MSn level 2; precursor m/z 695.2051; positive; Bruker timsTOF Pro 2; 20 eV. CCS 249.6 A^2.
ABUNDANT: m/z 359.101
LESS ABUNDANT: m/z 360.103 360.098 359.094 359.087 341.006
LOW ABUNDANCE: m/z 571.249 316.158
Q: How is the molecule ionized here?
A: [2M+Na]+
Q: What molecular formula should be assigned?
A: C17H15F3N2O2
